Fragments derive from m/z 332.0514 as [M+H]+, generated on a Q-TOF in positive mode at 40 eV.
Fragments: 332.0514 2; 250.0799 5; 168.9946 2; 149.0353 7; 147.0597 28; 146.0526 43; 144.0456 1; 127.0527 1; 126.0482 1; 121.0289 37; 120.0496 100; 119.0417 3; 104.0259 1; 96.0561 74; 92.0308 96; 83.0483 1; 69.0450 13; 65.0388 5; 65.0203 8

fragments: 146.0526 C5H6F2N3+; 121.0289 C7H5O2+; 96.0561 C4H6N3+; 69.0450 C3H5N2+; 65.0203 C2H3F2+
formula: C12H11F2N3O4S
rdbe: 8
smiles: O=C(O)c1ccc(S(=O)(=O)Nc2cnn(CC(F)F)c2)cc1
name: 4-{[1-(2,2-difluoroethyl)-1H-pyrazol-4-yl]sulfamoyl}benzoic acid
